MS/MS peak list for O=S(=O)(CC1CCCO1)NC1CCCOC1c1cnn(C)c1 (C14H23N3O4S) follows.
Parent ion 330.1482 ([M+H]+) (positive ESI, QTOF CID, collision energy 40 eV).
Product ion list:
s (over 30%) at m/z 95.0610	99.0686	137.0957	165.1034.
m (5 to 30%) at m/z 83.0610	98.0609	109.0768	121.0767	136.0877	137.0718	181.1222.
w (up to 5%) at m/z 85.0653	120.0692	123.0562	135.0924	150.1035	184.1345.
